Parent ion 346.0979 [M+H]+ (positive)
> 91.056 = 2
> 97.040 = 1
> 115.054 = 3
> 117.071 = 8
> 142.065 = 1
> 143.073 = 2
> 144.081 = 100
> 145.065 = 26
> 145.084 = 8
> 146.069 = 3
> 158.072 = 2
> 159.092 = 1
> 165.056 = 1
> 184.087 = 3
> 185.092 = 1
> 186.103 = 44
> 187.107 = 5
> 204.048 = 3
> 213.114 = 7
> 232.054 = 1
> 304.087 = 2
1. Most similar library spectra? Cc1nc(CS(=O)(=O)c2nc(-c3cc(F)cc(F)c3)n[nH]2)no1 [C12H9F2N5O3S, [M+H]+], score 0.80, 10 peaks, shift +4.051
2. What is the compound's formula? C15H15N5O3S
3. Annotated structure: Cc1nc(CS(=O)(=O)c2nc(-c3ccc4c(c3)CCC4)n[nH]2)no1
4. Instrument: Bruker timsTOF Pro 2
5. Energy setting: 40 eV
6. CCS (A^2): 182.1
